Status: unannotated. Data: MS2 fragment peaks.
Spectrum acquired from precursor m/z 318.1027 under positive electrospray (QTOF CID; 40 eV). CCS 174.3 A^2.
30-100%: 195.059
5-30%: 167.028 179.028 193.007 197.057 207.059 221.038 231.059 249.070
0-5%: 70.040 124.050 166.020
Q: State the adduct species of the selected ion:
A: [M+H]+
Q: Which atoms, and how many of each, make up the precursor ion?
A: C14H16N5O2S+
Q: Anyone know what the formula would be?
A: C14H15N5O2S
Q: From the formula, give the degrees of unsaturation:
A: 10
Q: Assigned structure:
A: CCOc1ccc2nc(NC(=O)CCn3cncn3)sc2c1
